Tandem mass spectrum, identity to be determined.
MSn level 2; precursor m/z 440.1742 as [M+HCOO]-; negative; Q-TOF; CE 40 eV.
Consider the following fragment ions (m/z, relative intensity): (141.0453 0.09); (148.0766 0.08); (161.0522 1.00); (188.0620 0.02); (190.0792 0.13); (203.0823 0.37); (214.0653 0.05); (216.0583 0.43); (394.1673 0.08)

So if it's [M+HCOO]-, the molecule itself is 440.1742 - 44.9982 = 395.1760 Da.
formula_candidates=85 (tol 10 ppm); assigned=C21H22FN5O2; error=+0.6 ppm; rdbe=13
Here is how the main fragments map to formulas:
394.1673 C21H21FN5O2-, loss of formic acid from the adduct (CH2O2)
216.0583 C11H7FN3O-, loss of C11H16N2O3
203.0823 C11H11N2O2-, loss of C11H12FN3O2
190.0792 C10H9FN3-, loss of C12H14N2O4
161.0522 C9H6FN2-, loss of C13H17N3O4
148.0766 C9H10NO-, loss of C13H13FN4O3
141.0453 C9H5N2-, loss of C13H18FN3O4
In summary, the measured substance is CN(C)C(=O)c1ccc(CNC(=O)NCc2ccc(-n3ccnc3)c(F)c2)cc1, of composition C21H22FN5O2.
Be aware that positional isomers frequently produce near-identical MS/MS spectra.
